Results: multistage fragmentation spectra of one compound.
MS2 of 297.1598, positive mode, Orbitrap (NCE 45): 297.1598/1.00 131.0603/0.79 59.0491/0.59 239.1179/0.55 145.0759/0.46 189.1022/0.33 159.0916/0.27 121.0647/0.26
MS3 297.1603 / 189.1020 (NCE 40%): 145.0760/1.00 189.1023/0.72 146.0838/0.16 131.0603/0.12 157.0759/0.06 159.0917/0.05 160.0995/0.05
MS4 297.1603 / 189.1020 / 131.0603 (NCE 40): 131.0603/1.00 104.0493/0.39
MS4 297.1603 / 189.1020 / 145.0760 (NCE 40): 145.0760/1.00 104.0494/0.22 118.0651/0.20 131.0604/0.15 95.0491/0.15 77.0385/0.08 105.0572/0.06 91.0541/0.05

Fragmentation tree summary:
C18H21N2O2+, minus C7H8O gives C11H13N2O+, minus C3H6O gives C8H7N2+
C18H21N2O2+, minus C7H8O gives C11H13N2O+, minus C2H4O gives C9H9N2+
{"adduct": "[M+H]+", "formula": "C18H20N2O2", "smiles": "COCCn1c(Cc2ccc(OC)cc2)nc2ccccc21"}
